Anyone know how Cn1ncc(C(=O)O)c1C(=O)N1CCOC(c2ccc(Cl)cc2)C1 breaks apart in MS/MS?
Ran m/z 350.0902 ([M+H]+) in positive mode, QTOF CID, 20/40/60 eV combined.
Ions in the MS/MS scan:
109.040=341 = C5H5N2O+, 125.016=600 = C7H6Cl+, 153.030=434 = C6H5N2O3+, 178.061=597 = C8H8N3O2+, 192.077=1000 = C9H10N3O2+, 207.064=436, 332.080=462 = C16H15ClN3O3+, 350.092=260 = C16H17ClN3O4+
